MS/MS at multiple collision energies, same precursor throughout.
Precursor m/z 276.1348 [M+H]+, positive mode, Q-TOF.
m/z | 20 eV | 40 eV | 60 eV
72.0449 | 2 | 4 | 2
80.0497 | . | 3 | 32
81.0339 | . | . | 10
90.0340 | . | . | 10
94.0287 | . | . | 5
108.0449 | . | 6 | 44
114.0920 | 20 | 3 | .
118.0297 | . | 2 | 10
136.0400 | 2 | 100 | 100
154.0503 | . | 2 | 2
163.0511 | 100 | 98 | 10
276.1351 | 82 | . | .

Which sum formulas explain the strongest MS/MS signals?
163.0511 C8H7N2O2+, 114.0920 C6H12NO+, 108.0449 C6H6NO+, 81.0339 C5H5O+, 80.0497 C5H6N+
Formula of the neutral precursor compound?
C14H17N3O3
Best-matching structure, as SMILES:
c1cn2cncc2cc1C(=O)OCCC(=O)NC(C)C
